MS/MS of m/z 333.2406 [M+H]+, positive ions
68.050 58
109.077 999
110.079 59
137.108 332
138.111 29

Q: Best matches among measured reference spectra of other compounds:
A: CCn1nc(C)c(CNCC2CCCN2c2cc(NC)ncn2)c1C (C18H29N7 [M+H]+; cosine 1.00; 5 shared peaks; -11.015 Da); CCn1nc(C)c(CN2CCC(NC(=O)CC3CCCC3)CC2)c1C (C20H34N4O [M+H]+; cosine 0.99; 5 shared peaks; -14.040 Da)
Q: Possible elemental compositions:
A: C17H28N6O (+2.6 ppm), C22H30F2 (+5.3 ppm), C16H32N2O5 (+6.6 ppm), C14H32N6OS (-7.5 ppm); 14 CHNOPSFCl formulas within 10 ppm
Q: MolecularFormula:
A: C17H28N6O
Q: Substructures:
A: alcohol, tertiary amine, piperidine, pyrazole
Q: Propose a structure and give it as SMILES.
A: C(C)n1nc(C)c(CN2CCCC(O)(Cc3nncn3C)C2)c1C
Q: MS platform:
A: Bruker timsTOF Pro 2
Q: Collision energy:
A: 60 eV
Q: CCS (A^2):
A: 179.9
